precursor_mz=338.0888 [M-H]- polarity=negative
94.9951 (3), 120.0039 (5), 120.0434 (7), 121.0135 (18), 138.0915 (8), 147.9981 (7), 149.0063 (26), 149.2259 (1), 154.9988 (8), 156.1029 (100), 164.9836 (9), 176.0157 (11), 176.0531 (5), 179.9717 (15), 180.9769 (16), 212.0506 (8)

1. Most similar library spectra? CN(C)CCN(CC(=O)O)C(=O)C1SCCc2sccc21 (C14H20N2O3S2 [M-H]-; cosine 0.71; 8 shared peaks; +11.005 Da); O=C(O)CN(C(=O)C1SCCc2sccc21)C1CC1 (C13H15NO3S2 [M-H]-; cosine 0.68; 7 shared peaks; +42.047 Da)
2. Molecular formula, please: C16H21NO3S2
3. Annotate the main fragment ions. 180.9769 C8H5OS2-, 179.9717 C8H4OS2-, 164.9836 C8H5S2-, 156.1029 C8H14NO2-, 154.9988 C7H7S2-, 149.0063 C8H5OS-, 138.0915 C8H12NO-, 120.0434 C7H6NO-
4. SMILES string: O=C(O)CCC1CCCN(C(=O)C2SCCc3sccc32)C1
5. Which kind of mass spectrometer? Bruker timsTOF Pro 2
6. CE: 60 eV
7. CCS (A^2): 180.8
